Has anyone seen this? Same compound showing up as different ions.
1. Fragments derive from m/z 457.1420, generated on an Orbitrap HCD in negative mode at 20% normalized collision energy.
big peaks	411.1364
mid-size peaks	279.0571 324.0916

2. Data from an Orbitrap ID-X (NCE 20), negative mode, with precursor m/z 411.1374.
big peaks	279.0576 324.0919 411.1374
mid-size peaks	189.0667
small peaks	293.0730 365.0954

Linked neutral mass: 412.1438 from 457.1420 as [M+HCOO]-, 412.1447 from 411.1374 as [M-H]-
Q: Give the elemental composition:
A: C22H21FN2O5
Q: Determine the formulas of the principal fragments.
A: from the [M+HCOO]- precursor, 411.1364 C22H20FN2O5-, 324.0916 C18H13FN2O3-, 279.0571 C16H8FN2O2-
Q: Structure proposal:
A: c1(OCC(=O)OCC)cc(-c2ccc(F)cc2)nc2ccc(NC(=O)COC)cc12
Q: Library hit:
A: ETHYL 2-{[2-(4-FLUOROPHENYL)-6-(2-METHOXYACETAMIDO)QUINOLIN-4-YL]OXY}ACETATE
